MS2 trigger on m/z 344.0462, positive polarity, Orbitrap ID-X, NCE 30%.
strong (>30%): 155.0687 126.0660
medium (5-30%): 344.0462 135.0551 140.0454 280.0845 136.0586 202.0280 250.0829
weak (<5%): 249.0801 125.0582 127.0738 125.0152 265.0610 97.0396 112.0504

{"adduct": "[M+H]+", "formula": "C13H14ClN3O4S", "smiles": "COc1ncc(NS(=O)(=O)Cc2cccc(Cl)c2)c(OC)n1", "name": "1-(3-chlorophenyl)-N-(2,4-dimethoxypyrimidin-5-yl)methanesulfonamide"}
